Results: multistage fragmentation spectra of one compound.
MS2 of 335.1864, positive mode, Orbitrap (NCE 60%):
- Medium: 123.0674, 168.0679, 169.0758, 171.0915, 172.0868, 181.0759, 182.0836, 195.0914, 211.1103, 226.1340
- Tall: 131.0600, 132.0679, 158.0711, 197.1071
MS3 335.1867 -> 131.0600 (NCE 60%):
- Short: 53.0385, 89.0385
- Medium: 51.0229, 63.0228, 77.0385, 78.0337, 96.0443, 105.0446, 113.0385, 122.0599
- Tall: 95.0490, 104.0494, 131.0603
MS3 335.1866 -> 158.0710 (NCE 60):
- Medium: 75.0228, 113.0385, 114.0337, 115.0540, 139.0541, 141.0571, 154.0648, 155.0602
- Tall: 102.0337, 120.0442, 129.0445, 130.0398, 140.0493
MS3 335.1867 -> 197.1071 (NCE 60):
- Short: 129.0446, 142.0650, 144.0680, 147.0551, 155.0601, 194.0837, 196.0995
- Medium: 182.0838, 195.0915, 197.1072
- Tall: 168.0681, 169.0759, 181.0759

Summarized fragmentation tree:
C20H23N4O+ -(C12H16N2O)-> C8H7N2+
C20H23N4O+ -(C7H10N2O)-> C13H13N2+
Identify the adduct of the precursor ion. [M+H]+. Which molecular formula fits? C20H22N4O. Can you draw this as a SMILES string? c1(CN2CCC(c3ccc4cccnc4n3)CC2)ccn(C)c(=O)c1.
